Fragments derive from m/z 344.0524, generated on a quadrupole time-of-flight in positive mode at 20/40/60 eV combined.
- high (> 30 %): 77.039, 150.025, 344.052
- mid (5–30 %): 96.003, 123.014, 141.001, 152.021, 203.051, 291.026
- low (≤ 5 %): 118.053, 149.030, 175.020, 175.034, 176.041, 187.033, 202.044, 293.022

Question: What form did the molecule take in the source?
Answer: [M+H]+
Question: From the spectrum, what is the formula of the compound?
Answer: C16H13N3O2S2
Question: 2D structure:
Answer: O=S(=O)(c1ccccc1)N(CCC#N)c1nc2ccccc2s1
